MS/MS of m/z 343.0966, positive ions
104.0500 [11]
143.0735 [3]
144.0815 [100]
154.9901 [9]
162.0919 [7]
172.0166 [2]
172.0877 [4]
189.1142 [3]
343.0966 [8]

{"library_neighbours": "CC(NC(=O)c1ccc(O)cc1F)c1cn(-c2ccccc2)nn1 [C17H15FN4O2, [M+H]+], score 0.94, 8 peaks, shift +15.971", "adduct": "[M+H]+", "candidate_formulas": "C17H15ClN4O2 (+2.8 ppm), C14H18F4O3S (-5.7 ppm), C9H18F4N2O5S (+6.0 ppm); 101 CHNOPSFCl formulas within 10 ppm", "formula": "C17H15ClN4O2", "fragments": "189.1142 C10H13N4+; 172.0877 C10H10N3+; 154.9901 C7H4ClO2+", "groups": "amide; phenol; benzene ring; aryl chloride", "smiles": "CC(NC(=O)c1ccc(O)c(Cl)c1)c1cn(-c2ccccc2)nn1", "instrument": "Bruker timsTOF Pro 2", "collision_energy": "20 eV", "ccs": "184.7"}
